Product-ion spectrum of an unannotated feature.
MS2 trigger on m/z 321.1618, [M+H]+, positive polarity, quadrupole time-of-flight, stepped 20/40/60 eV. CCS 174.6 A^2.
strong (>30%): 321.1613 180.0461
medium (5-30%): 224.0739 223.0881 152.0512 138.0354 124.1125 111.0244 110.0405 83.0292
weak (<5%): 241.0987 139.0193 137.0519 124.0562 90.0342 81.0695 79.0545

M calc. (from [M+H]+): 321.1618 - 1.0073 = 320.1545 Da
Candidates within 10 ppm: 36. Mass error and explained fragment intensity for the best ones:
C10H21FN8OS +0.7 ppm, 46%
C8H23F2N6O3P +2.5 ppm, 53%
C17H21FN2O3 +2.8 ppm, 93%
C12H24N4O4S +8.4 ppm, 54%
Scoring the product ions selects C17H21FN2O3 (mass error +2.8 ppm, RDBE 8).
The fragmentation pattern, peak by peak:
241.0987 C11H14FN2O3+, loss of C6H8
224.0739 C11H11FNO3+, loss of C6H11N
223.0881 C11H12FN2O2+, loss of C6H10O
180.0461 C9H7FNO2+, loss of C8H15NO
152.0512 C8H7FNO+, loss of C9H15NO2
138.0354 C7H5FNO+, loss of C10H17NO2
124.1125 C8H14N+, loss of C9H8FNO3
110.0405 C6H5FN+, loss of C11H17NO3
Hit: N-[4-fluoro-3-(octahydro-2H-1,4-benzoxazine-4-carbonyl)phenyl]acetamide, C17H21FN2O3, CC(=O)Nc1ccc(F)c(C(=O)N2CCOC3CCCCC32)c1
Note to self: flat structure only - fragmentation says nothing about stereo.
